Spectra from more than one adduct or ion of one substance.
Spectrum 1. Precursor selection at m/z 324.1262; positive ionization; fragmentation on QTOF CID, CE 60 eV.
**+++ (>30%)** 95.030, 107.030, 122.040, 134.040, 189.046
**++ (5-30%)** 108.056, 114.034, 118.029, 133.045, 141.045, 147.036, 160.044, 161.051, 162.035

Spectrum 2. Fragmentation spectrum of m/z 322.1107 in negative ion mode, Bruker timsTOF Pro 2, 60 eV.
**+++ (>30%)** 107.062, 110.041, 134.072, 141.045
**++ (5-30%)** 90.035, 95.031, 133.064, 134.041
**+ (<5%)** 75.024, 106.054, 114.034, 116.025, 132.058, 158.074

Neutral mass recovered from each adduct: 323.1189 from 324.1262 as [M+H]+; 323.1180 from 322.1107 as [M-H]-.
{"formula": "C17H14FN5O", "fragments": "from the [M+H]+ precursor, 189.046 C10H6FN2O+; 161.051 C9H6FN2+; 160.044 C9H5FN2+; 108.056 C5H6N3+; 95.030 C6H4F+", "smiles": "O=C(Nc1cnc(C2CC2)nc1)c1cnn(-c2ccccc2F)c1"}
